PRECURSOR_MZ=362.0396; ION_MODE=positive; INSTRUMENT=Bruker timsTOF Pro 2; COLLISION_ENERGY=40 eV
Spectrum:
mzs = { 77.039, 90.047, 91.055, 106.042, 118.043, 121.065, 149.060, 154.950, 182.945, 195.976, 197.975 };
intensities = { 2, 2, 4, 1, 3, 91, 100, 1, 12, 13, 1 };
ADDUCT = [M+H]+
NEUTRAL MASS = 361.0314
PRECURSOR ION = C17H17BrNO3+
FRAGMENTS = 195.976 C8H7BrN+; 182.945 C7H4BrO+; 149.060 C9H9O2+; 121.065 C8H9O+; 91.055 C7H7+
DIAGNOSTIC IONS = 91.055 = benzyl/tropylium
FORMULA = C17H16BrNO3
RDBE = 10
GROUPS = ester, amide, methoxy, benzene ring, aryl bromide
SMILES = COC(=O)c1ccc(CN(C)C(=O)c2ccccc2Br)cc1
NAME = methyl 4-{[1-(2-bromophenyl)-N-methylformamido]methyl}benzoate
